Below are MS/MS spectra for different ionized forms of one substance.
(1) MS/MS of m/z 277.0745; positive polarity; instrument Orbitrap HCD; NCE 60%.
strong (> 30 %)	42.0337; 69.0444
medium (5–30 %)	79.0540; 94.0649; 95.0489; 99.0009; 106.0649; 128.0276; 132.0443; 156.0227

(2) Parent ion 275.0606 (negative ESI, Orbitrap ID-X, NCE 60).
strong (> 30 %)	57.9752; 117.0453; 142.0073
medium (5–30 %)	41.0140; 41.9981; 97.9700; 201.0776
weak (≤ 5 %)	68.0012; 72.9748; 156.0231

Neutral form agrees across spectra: 276.0672 from 277.0745 as [M+H]+; 276.0679 from 275.0606 as [M-H]-.
{"formula": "C12H12N4O2S", "fragments": "from the [M+H]+ precursor, 156.0227 C5H6N3OS+; 106.0649 C7H8N+; 94.0649 C6H8N+; 79.0540 C6H7+; 42.0337 C2H4N+", "smiles": "S(CC(=O)Nc1ccccc1)c1nc(=O)c(C)n[nH]1"}
